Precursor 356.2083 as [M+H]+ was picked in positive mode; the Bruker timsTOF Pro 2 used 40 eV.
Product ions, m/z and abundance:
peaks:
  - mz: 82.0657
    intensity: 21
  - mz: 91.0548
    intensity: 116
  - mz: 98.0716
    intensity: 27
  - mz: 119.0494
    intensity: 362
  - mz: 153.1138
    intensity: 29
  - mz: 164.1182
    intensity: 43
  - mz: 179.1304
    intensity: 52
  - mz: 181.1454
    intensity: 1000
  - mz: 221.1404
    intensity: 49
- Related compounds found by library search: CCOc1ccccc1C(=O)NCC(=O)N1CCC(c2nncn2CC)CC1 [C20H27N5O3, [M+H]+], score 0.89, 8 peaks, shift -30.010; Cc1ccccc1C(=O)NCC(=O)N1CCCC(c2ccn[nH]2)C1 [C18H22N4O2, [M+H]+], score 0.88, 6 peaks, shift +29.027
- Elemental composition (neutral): C19H25N5O2
- Annotated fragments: 221.1404 C11H17N4O+, 181.1454 C9H17N4+, 179.1304 C9H15N4+, 119.0494 C8H7O+, 91.0548 C7H7+
- Compound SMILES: c1(C)ccccc1C(=O)NCC(=O)N1CCC(c2nncn2CC)CC1
